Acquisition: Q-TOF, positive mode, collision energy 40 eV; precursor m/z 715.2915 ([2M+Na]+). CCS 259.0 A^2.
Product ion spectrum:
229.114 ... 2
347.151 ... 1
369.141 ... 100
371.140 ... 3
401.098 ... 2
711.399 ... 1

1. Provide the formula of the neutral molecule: C16H21F3N2O3
